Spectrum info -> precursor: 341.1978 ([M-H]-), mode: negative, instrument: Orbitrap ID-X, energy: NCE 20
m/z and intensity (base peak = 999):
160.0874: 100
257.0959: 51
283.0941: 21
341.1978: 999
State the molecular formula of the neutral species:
C19H26N4O2
Compound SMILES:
c1cc2cnn(CC)c2cc1NC(=O)N1CCCC1C1CCOCC1
